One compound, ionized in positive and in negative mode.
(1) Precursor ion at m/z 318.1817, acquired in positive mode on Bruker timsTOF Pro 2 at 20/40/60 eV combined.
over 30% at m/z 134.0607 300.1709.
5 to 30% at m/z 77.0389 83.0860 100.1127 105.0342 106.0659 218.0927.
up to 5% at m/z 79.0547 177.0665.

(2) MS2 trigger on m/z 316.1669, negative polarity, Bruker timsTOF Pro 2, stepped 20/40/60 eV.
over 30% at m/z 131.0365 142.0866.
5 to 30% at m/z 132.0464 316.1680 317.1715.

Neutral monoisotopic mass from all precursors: 317.1744 from 318.1817 as [M+H]+; 317.1742 from 316.1669 as [M-H]-.
Q: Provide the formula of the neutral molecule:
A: C17H23N3O3
Q: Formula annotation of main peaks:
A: from the [M+H]+ precursor, 300.1709 C17H22N3O2+, 218.0927 C11H12N3O2+, 106.0659 C7H8N+, 100.1127 C6H14N+, 83.0860 C6H11+
Q: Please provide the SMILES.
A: Cc1noc(-c2ccccc2)c1NC(=O)NC(C)(C)C(C)(C)O
Q: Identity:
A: 3-(3-hydroxy-2,3-dimethylbutan-2-yl)-1-(3-methyl-5-phenyl-1,2-oxazol-4-yl)urea
